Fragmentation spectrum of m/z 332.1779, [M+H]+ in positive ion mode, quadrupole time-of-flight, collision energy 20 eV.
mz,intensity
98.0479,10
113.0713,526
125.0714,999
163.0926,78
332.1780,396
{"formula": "C18H22FN3O2", "smiles": "COc1nn(C)cc1CNC(=O)C1(c2cccc(F)c2)CCCC1", "name": "1-(3-fluorophenyl)-N-[(3-methoxy-1-methyl-1H-pyrazol-4-yl)methyl]cyclopentane-1-carboxamide"}
